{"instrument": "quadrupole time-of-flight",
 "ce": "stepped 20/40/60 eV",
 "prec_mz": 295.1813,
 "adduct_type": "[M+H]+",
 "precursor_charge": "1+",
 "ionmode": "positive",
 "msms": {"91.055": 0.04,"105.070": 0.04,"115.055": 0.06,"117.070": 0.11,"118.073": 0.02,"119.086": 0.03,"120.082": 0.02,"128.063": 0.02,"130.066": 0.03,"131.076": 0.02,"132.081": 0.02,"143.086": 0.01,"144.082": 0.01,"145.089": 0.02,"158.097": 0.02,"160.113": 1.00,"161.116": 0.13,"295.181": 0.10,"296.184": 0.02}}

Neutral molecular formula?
C19H22N2O
MS2 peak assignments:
160.113 C11H14N+; 117.070 C9H9+; 115.055 C9H7+; 105.070 C8H9+; 91.055 C7H7+
Characteristic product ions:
91.055 = benzyl/tropylium
Degrees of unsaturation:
10
Substructure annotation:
amide, tertiary amine, benzene ring
Enter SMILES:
Cc1ccc(NC(=O)C(C)N2CCc3ccccc3C2)cc1
